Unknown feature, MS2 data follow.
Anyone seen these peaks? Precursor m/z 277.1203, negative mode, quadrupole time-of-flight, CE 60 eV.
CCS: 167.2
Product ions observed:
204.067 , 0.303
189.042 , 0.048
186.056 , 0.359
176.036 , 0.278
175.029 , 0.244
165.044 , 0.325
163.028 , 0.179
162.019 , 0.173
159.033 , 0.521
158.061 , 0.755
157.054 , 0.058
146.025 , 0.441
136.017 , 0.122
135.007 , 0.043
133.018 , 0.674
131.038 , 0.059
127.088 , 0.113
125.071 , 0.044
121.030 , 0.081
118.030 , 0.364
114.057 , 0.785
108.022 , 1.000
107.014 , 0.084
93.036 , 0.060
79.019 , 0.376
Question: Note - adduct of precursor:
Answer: [M-H]-
Question: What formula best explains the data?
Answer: C14H18N2O4
Question: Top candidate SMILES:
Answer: CNC(=O)C1CCCN1C(=O)c1cc(OC)ccc1O
